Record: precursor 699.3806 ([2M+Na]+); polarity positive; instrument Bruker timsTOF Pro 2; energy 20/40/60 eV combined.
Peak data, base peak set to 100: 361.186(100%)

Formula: C16H26N4O4
Rdbe: 6
